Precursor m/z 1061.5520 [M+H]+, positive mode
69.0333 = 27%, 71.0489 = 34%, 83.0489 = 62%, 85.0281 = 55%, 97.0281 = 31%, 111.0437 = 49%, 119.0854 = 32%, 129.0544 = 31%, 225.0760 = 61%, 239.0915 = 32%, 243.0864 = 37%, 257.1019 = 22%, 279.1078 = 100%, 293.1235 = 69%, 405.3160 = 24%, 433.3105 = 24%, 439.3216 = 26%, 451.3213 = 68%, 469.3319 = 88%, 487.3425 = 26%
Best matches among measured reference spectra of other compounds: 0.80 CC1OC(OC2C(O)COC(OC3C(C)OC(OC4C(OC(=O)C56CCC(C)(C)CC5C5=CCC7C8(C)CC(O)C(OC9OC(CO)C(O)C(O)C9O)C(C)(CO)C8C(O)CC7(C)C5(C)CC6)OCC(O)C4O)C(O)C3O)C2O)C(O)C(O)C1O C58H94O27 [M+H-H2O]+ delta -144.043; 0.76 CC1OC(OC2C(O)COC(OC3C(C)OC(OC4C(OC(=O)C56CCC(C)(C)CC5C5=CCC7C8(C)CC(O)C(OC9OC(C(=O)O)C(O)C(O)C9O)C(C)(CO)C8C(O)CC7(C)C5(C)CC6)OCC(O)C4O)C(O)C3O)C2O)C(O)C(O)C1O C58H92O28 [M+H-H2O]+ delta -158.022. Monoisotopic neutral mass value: 1060.5454. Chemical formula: C52H84O22. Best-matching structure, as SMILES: CC1OC(OC2C(O)COC(OC3C(C)OC(OC4C(OC(=O)C56CCC(C)(C)CC5C5=CCC7C8(C)CC(O)C(O)C(C)(CO)C8C(O)CC7(C)C5(C)CC6)OCC(O)C4O)C(O)C3O)C2O)C(O)C(O)C1O. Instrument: Orbitrap ID-X. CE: stepped or merged NCE 15/20/60.
